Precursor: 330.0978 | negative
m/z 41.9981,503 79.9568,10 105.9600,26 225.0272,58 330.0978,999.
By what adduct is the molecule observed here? [M-H]-
Candidate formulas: C9H21N3O8S (+0.4 ppm), C15H19F2NO3S (-0.9 ppm), C11H18N5O5P (+1.6 ppm), C10H20ClF2N5OS (+1.7 ppm), C10H22FN3O4S2 (+4.5 ppm); 29 CHNOPSFCl formulas within 5 ppm
Candidate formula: C15H19F2NO3S
Fragmentation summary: 225.0272 C7H9F2NO3S-, 41.9981 CNO-
What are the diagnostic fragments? 41.9981 = cyanate
Enter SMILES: CC(c1ccccc1)S(=O)(=O)NC(=O)C1CCC(F)(F)CC1
Which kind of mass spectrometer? Orbitrap ID-X
Collision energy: stepped or merged NCE 20/45/60
